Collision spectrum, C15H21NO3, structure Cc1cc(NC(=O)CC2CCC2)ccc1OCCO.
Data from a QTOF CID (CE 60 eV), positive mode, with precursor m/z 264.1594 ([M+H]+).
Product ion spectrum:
30-100%	77.039 [C6H5+] 94.066 [C6H8N+] 106.066 [C7H8N+] 109.053 122.061 [C7H8NO+] 123.068 [C7H9NO+]
5-30%	80.050 [C5H6N+] 95.050 [C6H7O+]
Collision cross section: 168.5
